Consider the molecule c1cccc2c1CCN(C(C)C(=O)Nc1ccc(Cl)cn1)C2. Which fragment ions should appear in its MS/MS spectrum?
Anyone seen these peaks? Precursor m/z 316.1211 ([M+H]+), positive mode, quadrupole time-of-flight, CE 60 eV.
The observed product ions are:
+++ 30-100%: 105.0702 [C8H9+]; 115.0547 [C9H7+]; 117.0704 [C9H9+]; 160.1126 [C11H14N+]. ++ 5-30%: 91.0548 [C7H7+]; 119.0858 [C9H11+]; 128.0626 [C10H8+]; 130.0656 [C9H8N+]; 132.0804 [C9H10N+]; 144.0814 [C10H10N+]; 145.0884 [C10H11N+]; 158.0965 [C11H12N+].
